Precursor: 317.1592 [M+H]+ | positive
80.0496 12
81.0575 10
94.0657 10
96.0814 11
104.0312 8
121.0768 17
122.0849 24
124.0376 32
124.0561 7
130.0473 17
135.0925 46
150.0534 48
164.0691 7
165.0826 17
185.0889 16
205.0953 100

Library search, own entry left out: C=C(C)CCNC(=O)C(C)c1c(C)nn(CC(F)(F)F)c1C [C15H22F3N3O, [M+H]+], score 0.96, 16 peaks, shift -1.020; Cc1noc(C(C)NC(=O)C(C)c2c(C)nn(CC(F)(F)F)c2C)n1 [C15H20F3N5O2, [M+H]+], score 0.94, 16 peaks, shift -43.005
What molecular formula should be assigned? C14H19F3N4O
Which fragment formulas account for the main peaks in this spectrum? 205.0953 C9H12F3N2+; 185.0889 C9H11F2N2+; 165.0826 C9H10FN2+; 96.0814 C6H10N+; 80.0496 C5H6N+
Predicted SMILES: Cc1nn(CC(F)(F)F)c(C)c1C(C)C(=O)NC(C)CC#N
MS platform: Bruker timsTOF Pro 2
Which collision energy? 60 eV
CCS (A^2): 166.3
